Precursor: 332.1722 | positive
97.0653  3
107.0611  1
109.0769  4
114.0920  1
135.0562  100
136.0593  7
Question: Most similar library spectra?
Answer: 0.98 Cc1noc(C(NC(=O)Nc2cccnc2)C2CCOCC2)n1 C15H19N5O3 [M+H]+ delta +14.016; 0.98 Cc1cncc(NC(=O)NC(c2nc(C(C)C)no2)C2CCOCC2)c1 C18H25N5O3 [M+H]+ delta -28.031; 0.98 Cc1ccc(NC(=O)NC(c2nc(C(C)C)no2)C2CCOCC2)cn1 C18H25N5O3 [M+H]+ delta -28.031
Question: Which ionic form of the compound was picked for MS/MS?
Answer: [M+H]+
Question: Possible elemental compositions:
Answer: C16H21N5O3 (+1.5 ppm), C10H22N9O2P (+4.6 ppm), C10H23F2N5O5 (-5.4 ppm); 35 CHNOPSFCl formulas within 10 ppm
Question: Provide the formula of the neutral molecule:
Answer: C16H21N5O3
Question: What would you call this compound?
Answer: 1-[(3-methyl-1,2,4-oxadiazol-5-yl)(oxan-4-yl)methyl]-3-(5-methylpyridin-3-yl)urea
Question: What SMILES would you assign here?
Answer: Cc1cncc(NC(=O)NC(c2nc(C)no2)C2CCOCC2)c1
Question: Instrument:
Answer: Bruker timsTOF Pro 2
Question: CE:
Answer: 40 eV
Question: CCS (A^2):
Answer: 188.6
